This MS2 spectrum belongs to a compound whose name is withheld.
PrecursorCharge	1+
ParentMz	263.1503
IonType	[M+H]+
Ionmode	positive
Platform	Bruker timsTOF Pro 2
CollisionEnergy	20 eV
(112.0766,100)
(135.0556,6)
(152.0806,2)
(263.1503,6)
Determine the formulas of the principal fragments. 135.0556 C7H7N2O+; 112.0766 C6H10NO+
Which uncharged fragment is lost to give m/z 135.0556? C6H12N2O
Molecular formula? C13H18N4O2
Suggested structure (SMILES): CCc1ncncc1C(=O)NC1CCN(C)C(=O)C1
